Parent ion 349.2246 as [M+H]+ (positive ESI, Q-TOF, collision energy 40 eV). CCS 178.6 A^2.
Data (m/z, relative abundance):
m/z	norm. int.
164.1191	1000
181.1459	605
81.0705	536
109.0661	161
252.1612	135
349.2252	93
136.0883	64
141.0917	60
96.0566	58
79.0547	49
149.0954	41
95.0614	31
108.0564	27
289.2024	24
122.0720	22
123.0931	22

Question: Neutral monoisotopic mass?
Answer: 348.2161
Question: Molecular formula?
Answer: C18H28N4O3
Question: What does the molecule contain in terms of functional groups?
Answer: ester; amide; methoxy; aniline nitrogen; piperidine; pyrazole
Question: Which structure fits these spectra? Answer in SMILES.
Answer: COC(=O)C1CCC(C(=O)NC2CCCN(c3ccnn3C)C2)CC1
